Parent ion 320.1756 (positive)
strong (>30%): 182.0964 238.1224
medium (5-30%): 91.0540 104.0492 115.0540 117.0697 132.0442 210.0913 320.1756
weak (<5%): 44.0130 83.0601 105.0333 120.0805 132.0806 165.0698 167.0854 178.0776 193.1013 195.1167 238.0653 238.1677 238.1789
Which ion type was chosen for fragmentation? [M+H]+. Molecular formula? C20H21N3O. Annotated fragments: 238.1224 C16H16NO+, 210.0913 C14H12NO+, 182.0964 C13H12N+, 132.0442 C8H6NO+, 104.0492 C7H6N+. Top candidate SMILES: Cc1nccn1CCC(C(N)=O)(c1ccccc1)c1ccccc1. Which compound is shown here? Imidafenacin. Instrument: Orbitrap ID-X. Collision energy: merged NCE 15/20/30/60.
